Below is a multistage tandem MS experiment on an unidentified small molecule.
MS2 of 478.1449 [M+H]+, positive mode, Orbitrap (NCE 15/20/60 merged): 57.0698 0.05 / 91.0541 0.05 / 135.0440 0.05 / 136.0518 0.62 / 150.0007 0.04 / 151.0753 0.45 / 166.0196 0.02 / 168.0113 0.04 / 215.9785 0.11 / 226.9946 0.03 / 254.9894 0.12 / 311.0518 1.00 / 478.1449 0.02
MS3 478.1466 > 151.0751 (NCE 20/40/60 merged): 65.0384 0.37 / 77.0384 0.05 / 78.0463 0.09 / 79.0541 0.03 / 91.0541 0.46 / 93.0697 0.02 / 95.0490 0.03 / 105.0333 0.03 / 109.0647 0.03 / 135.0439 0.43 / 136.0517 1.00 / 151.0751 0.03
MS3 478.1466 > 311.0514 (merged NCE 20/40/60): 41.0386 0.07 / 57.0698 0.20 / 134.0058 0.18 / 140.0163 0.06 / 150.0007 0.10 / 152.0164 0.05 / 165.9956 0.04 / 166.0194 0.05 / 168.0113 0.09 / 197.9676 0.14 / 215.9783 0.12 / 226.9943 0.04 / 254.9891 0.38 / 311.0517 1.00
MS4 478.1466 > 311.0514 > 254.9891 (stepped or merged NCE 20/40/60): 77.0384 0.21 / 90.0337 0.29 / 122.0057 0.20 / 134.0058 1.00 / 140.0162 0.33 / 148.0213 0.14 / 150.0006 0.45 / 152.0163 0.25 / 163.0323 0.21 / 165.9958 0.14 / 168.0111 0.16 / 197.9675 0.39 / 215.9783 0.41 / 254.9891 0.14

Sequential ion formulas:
C22H28N3O5S2+ -(C13H17N3O3S2)-> C9H11O2+
C22H28N3O5S2+ -(C9H13NO2)-> C13H15N2O3S2+ -(C4H8)-> C9H7N2O3S2+
Formula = C22H27N3O5S2
Smiles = CCCCN1C(SCC(=O)NCc2cccc(OC)c2OC)=NS(=O)(=O)c2ccccc21
